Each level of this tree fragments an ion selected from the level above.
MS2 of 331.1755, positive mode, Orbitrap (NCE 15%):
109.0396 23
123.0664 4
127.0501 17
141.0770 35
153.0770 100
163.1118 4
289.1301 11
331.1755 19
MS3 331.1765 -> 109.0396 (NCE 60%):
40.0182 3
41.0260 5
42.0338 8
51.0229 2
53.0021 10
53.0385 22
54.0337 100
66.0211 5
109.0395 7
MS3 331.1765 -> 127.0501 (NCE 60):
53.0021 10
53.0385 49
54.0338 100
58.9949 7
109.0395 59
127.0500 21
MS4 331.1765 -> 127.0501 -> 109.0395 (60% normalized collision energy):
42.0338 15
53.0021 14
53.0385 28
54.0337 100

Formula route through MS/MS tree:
C17H23N4O3+ -(C12H18N2O2)-> C5H5N2O+
What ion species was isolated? [M+H]+. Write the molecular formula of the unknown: C17H22N4O3. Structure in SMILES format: Cc1ccc(C(C)C)c(OCC(=O)NNC(=O)c2cc(C)[nH]n2)c1. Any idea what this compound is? N'-[(2-isopropyl-5-methylphenoxy)acetyl]-3-methyl-1H-pyrazole-5-carbohydrazide.
